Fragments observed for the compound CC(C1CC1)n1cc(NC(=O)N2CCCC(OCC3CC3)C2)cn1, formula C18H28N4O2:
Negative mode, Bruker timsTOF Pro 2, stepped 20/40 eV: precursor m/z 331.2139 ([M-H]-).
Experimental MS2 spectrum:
medium (5 to 30%): [176.087, 108.021 [C4H2N3O-]]
strong (over 30%): [331.214 [C18H27N4O2-], 259.157 [C14H19N4O-], 176.083 [C9H10N3O-]]
